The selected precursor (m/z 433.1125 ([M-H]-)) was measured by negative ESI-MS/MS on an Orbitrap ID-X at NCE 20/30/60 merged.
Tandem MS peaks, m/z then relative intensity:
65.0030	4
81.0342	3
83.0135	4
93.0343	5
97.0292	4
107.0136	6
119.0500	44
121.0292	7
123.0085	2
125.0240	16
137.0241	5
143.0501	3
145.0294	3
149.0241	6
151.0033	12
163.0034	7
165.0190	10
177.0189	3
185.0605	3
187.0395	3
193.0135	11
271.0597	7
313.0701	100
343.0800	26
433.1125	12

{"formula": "C21H22O10", "name": "Naringenin-6-C-glucoside", "smiles": "O=C1CC(c2ccc(O)cc2)Oc2cc(O)c(C3OC(CO)C(O)C(O)C3O)c(O)c21"}
